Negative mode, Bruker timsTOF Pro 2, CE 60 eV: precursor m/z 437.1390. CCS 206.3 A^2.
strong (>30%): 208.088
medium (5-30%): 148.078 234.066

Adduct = [M+Cl]-
Formula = C23H22N4O3
Precursor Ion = C23H22ClN4O3-
Fragments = 234.066 C14H8N3O-, 208.088 C13H10N3-, 148.078 C9H10NO-
Smiles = O=C(CN1C(=O)C2CCCCC2C1=O)Nc1ccccc1-c1nc2ccccc2[nH]1
Name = N-[2-(1H-1,3-benzodiazol-2-yl)phenyl]-2-(1,3-dioxo-octahydro-1H-isoindol-2-yl)acetamide
